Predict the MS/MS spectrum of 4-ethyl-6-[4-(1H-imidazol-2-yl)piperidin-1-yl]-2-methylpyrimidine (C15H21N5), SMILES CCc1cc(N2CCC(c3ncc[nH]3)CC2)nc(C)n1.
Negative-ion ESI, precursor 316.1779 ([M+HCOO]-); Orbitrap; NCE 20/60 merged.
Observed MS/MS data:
+++, above 30% of base peak: 270.1723 121.0765 136.0874
++, 5-30%: 44.9977
+, below 5%: 106.0531 133.0764
